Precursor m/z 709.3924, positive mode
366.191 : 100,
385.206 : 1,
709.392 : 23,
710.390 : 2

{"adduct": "[2M+Na]+", "neutral_mass": "343.2008", "formula": "C18H25N5O2", "fragments": "366.191 C18H25N5NaO2+", "instrument": "Bruker timsTOF Pro 2", "collision_energy": "20 eV", "ccs": "261.8"}
